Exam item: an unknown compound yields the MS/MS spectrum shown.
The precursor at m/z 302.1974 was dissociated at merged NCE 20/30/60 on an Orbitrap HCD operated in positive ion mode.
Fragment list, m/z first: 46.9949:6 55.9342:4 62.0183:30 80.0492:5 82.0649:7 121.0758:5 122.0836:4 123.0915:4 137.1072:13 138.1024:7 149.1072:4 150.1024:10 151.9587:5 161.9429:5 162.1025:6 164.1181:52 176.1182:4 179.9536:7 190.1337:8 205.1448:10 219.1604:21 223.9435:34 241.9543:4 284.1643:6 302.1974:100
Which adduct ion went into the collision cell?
[M+H]+
How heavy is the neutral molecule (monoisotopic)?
301.1903
Ion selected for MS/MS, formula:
C16H24N5O+
Chemical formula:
C16H23N5O
Degrees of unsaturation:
8
Give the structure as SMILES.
Cc1nc(C)c(C)c(N2CCN(Cc3cc(C)on3)CC2)n1
